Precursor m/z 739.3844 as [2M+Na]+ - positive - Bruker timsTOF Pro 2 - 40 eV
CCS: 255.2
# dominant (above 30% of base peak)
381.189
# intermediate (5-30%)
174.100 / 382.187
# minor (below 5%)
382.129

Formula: C17H25F3N4O
Fragments: 174.100 C8H13N3Na+
Rdbe: 6
Smiles: Cn1ccnc1C1CCN(C(=O)NCC2CCCCC2C(F)(F)F)C1
